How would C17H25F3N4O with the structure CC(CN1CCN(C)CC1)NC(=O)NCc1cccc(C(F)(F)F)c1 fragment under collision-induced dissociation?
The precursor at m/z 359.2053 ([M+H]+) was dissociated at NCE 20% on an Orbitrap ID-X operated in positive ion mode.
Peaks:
DOMINANT (>30%): 359.205 [C17H26F3N4O+], 184.144 [C9H18N3O+], 158.165 [C8H20N3+]. INTERMEDIATE (5-30%): 259.105 [C12H14F3N2O+], 141.139 [C8H17N2+].
